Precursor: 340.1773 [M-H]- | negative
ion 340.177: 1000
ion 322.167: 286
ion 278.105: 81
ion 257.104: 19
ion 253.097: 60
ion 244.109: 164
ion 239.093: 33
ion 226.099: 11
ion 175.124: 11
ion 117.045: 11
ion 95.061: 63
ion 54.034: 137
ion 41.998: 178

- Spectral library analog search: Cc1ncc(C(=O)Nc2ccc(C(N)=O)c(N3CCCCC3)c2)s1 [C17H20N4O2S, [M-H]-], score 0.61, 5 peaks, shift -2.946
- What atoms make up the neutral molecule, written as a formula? C18H23N5O2
- Characteristic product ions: 41.998 = cyanate
- SMILES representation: C(N)(=O)c1ccc(NC(=O)c2cc(C)nn2C)cc1N1CCCCC1
- Which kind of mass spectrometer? Orbitrap ID-X
- CE: stepped or merged NCE 20/45/60
